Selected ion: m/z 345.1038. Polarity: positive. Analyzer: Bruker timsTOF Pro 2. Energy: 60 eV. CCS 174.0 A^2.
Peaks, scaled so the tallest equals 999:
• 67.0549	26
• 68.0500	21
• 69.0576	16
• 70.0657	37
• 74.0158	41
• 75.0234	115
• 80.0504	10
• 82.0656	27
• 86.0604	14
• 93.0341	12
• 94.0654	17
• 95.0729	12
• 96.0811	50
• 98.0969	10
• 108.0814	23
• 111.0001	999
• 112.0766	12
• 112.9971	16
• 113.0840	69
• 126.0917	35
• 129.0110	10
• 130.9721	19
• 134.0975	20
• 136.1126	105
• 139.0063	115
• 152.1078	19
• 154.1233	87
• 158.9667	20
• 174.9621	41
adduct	[M+H]+
formula	C15H21ClN2O3S
smiles	O=S(=O)(NC1CCCC1N1CCC(O)C1)c1ccccc1Cl
name	2-chloro-N-[(1R,2S)-2-(3-hydroxypyrrolidin-1-yl)cyclopentyl]benzene-1-sulfonamide
